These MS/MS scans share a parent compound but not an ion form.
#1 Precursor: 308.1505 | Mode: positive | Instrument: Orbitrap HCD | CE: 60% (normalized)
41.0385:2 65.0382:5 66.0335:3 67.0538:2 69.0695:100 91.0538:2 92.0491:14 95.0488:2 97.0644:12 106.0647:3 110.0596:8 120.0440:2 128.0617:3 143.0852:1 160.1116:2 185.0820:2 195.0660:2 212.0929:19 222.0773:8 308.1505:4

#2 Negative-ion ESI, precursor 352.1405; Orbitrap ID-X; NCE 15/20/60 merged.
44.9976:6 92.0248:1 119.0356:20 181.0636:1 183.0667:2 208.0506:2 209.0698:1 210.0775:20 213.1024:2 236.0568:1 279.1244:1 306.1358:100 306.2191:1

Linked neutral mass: 307.1432 from 308.1505 as [M+H]+, 307.1423 from 352.1405 as [M+HCOO]-
Molecular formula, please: C17H17N5O. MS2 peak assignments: from the [M+HCOO]- precursor, 306.1358 C17H16N5O-; 210.0775 C11H8N5-; 119.0356 C5H3N4-. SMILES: O=C(Nc1cccc(-c2ccc3nncn3n2)c1)C1CCCC1.
